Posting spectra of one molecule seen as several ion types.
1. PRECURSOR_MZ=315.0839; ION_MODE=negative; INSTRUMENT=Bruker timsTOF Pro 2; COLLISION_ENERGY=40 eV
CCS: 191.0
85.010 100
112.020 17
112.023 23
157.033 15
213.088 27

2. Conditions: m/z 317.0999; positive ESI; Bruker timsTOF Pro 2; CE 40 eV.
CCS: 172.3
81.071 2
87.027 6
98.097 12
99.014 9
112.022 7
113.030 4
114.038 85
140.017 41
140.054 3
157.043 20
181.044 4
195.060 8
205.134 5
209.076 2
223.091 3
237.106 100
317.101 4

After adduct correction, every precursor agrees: 316.0912 from 315.0839 as [M-H]-, 316.0926 from 317.0999 as [M+H]+.
1. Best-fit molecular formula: C13H20N2O3S2
2. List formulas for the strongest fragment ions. from the [M+H]+ precursor, 237.106 C12H17N2OS+; 157.043 C6H9N2OS+; 140.017 C6H6NOS+; 114.038 C5H8NS+; 98.097 C6H12N+
3. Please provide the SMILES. CCc1ncsc1C(=O)NC1CCC(S(C)(=O)=O)CC1
